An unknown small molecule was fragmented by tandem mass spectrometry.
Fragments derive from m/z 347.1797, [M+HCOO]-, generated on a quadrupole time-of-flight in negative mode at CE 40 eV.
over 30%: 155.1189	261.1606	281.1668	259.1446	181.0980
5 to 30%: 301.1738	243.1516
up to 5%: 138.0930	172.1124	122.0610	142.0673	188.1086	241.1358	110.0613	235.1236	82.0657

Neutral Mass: 302.1806
Precursor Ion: C16H25F2N2O4-
Fragments: 301.1738 C15H23F2N2O2-, 281.1668 C15H22FN2O2-, 261.1606 C15H21N2O2-, 181.0980 C9H13N2O2-, 155.1189 C8H15N2O-
Neutral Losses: CH2O2 (formic acid from the adduct) to 301.1738
Formula: C15H24F2N2O2
Rdbe: 4
Groups: amide
Smiles: CCNC(=O)C1(NC(=O)C2CCC(F)(F)CC2)CCCC1
